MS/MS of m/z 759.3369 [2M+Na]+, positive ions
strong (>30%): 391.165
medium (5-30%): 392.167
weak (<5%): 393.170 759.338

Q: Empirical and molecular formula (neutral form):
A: C21H24N2O4
Q: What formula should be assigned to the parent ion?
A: C42H48N4NaO8+
Q: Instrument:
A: Bruker timsTOF Pro 2
Q: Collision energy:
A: 20/40/60 eV combined
Q: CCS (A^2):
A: 278.7
